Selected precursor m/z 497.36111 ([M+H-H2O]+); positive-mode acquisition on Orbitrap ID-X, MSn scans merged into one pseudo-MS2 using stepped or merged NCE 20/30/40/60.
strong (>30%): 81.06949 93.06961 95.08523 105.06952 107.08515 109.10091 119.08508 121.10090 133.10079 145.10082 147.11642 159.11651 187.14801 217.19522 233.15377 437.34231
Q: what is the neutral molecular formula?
C32H50O5
Assigned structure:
CC(=O)OC1CCC2(C)C(CCC3(C)C2C(O)C=C2C4C(C)C(C)CCC4(C)CCC23C)C1(C)C(=O)O
Can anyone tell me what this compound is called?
3-O-acetyl-11-hydroxy-beta-boswellic acid
In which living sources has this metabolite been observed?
Boswellia sacra
